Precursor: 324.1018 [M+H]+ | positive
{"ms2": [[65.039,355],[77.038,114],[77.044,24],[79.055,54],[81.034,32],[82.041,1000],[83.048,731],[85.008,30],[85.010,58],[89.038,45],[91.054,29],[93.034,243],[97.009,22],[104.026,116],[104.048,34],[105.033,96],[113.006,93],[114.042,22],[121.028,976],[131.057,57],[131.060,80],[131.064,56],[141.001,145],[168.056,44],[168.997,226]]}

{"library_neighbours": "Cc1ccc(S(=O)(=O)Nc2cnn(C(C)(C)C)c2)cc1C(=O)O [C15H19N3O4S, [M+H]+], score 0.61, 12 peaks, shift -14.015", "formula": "C14H17N3O4S", "precursor_ion": "C14H18N3O4S+", "smiles": "c1nn(C(C)(C)C)cc1NS(=O)(=O)c1ccc(C(=O)O)cc1", "instrument": "Bruker timsTOF Pro 2", "collision_energy": "60 eV", "ccs": "179.8"}
